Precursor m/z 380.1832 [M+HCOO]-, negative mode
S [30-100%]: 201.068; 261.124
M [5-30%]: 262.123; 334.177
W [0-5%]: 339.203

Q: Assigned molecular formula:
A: C17H25N3O4
Q: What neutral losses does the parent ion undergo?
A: CH2O2 (formic acid from the adduct) to 334.177
Q: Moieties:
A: amide, alcohol, pyridine, piperidine
Q: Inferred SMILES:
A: CNC(=O)CC1(O)CCCN(C(=O)c2cccnc2OC(C)C)C1
Q: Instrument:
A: Bruker timsTOF Pro 2
Q: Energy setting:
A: 20 eV
Q: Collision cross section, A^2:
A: 187.7
